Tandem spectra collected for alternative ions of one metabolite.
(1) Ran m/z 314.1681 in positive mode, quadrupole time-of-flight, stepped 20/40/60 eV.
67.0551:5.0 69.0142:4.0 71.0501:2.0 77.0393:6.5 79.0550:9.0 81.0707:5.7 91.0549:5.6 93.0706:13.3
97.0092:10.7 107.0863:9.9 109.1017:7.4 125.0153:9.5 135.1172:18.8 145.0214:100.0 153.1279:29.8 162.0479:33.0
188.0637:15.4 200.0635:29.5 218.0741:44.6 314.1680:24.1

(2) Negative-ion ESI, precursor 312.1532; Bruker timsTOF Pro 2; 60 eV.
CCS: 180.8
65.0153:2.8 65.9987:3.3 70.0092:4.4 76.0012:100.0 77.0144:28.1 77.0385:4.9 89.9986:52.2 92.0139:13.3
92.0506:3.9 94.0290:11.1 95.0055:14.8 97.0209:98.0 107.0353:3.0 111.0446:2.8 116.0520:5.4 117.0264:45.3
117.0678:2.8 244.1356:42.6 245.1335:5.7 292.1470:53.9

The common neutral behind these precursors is 313.1608 from 314.1681 as [M+H]+, 313.1605 from 312.1532 as [M-H]-.
Formula: C15H21F2N3O2
Fragments: from the [M-H]- precursor, 292.1470 C15H19FN3O2-; 117.0264 C4H3F2N2-; 97.0209 C4H2FN2-; 95.0055 C4FN2-; 77.0144 C4HN2-
Smiles: O=C(NC1CCOC2(CCCCC2)C1)c1cc(C(F)F)[nH]n1
